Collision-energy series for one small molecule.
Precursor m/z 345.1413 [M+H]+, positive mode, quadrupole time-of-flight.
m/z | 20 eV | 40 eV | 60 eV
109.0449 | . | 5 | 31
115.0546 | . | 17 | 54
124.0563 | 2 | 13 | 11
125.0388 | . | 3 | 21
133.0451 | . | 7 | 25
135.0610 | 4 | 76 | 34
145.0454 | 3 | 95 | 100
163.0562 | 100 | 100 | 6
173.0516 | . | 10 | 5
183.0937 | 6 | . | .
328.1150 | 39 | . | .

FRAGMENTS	328.1150 C19H16F2NO2+; 135.0610 C9H8F+; 133.0451 C9H6F+; 125.0388 C10H5+; 115.0546 C9H7+; 109.0449 C7H6F+
FORMULA	C19H18F2N2O2
SMILES	NC(=O)CCN(C(=O)C1CC1c1ccc(F)cc1)c1ccc(F)cc1
